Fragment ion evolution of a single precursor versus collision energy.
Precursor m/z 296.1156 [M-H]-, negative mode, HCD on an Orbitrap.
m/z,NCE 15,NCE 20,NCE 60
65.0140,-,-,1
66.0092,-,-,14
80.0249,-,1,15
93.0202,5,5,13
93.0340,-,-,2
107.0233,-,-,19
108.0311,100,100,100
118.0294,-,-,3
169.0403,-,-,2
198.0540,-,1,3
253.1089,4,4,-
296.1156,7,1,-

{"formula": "C15H15N5O2", "smiles": "CC1(C)CC(c2nc(-c3ncn[nH]3)no2)c2ccccc2O1"}
